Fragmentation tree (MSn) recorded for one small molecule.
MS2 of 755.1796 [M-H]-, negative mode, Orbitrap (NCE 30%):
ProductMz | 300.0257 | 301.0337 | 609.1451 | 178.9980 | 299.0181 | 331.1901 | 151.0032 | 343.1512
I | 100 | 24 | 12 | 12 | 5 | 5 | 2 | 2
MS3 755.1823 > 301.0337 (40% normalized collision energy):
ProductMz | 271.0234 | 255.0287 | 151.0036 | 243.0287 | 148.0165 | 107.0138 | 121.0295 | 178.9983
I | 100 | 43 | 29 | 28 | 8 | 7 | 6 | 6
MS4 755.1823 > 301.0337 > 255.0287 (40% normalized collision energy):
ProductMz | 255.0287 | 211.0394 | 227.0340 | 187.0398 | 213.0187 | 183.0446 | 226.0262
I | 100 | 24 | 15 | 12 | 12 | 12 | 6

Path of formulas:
C36H35O18- -(C21H26O11)-> C15H9O7- -(CH2O2)-> C14H7O5-
Formula	C36H36O18
Name	Variabiloside E
Smiles	CC1OC(OCC2OC(Oc3c(-c4ccc(O)c(O)c4)oc4cc(O)cc(O)c4c3=O)C(O)C(O)C2OC(=O)C=Cc2ccc(O)cc2)C(O)C(O)C1O
